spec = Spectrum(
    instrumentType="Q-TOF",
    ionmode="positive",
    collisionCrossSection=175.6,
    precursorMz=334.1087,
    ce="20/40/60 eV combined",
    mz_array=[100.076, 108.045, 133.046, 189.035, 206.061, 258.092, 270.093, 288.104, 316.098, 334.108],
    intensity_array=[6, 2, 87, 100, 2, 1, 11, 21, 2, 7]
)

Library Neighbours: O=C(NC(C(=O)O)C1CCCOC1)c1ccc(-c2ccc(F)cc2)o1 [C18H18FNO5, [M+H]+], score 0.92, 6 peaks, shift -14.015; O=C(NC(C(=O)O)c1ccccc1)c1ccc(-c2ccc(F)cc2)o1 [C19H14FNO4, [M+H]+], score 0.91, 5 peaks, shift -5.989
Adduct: [M+H]+
Neutral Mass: 333.1013
Candidate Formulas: C21H11N5 (-0.1 ppm), C17H16FNO5 (+0.5 ppm), C12H20ClN5O2S (-3.6 ppm), C18H17F2NOS (+4.6 ppm); 73 CHNOPSFCl formulas within 10 ppm
Formula: C17H16FNO5
Fragments: 288.104 C16H15FNO3+; 189.035 C11H6FO2+; 133.046 C9H6F+
Neutral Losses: CH2O2 (formic acid (or H2O + CO)) to 288.104
Groups: carboxylic acid; amide; benzene ring; furan; aryl fluoride
Smiles: O=C(NC1(C(=O)O)CCOCC1)c1ccc(-c2ccc(F)cc2)o1
